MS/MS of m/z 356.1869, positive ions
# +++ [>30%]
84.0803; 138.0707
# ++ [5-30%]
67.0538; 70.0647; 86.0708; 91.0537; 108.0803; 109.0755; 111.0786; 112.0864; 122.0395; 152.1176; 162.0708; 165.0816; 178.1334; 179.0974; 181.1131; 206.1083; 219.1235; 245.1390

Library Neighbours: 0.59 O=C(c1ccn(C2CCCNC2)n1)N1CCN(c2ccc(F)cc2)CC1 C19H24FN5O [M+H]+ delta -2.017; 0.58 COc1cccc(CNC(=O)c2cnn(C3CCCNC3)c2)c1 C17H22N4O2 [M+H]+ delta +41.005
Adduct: [M+H]+
Candidate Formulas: C22H21N5 (-0.2 ppm), C14H22F5N5 (+0.2 ppm), C13H27ClFN5O3 (+2.8 ppm), C19H22FN5O (-3.4 ppm), C21H25NO4 (+3.6 ppm); 20 CHNOPSFCl formulas within 5 ppm
Formula: C19H22FN5O
Fragments: 206.1083 C11H13FN3+, 165.0816 C9H10FN2+, 162.0708 C10H9FN+, 138.0707 C8H9FN+, 67.0538 C5H7+
Groups: lactam; aniline nitrogen; nitrile; guanidine; benzene ring; piperazine; aryl fluoride
Smiles: N#CC1C(=O)NC(N2CCN(c3ccccc3F)CC2)=NC12CCCC2
Name: 7-[4-(2-fluorophenyl)-1-piperazinyl]-9-oxo-6,8-diazaspiro[4.5]dec-7-ene-10-carbonitrile
Instrument: Orbitrap ID-X
Collision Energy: NCE 60
